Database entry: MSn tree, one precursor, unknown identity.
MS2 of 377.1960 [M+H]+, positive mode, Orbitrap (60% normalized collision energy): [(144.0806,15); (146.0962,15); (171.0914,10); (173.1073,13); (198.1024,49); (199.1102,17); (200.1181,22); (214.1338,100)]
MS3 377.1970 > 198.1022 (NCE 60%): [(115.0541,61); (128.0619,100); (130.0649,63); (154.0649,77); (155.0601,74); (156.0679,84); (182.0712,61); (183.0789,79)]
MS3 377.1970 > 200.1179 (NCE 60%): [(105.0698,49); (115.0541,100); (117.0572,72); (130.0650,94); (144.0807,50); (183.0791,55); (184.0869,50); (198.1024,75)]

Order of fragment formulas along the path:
C22H25N4O2+ -(C10H13NO2)-> C12H12N3+
C22H25N4O2+ -(C10H11NO2)-> C12H14N3+
Molecular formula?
C22H24N4O2
Q: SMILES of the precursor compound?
CC(=O)c1cccc(NC(=O)Cn2cc(-c3ccc(C)cc3)c(N(C)C)n2)c1
